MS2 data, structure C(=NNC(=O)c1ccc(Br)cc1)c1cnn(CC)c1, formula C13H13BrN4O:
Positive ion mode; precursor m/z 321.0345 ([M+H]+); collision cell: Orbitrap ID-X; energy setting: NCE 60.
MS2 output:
44.0129 / 3 CH2NO+, 67.0286 / 3 C3H3N2+, 69.0443 / 8 C3H5N2+, 94.0396 / 100 C4H4N3+, 97.0756 / 13 C5H9N2+, 122.0708 / 23 C6H8N3+, 172.9594 / 8, 181.9595 / 2 C7H5BrN+, 182.9436 / 35 C7H4BrO+
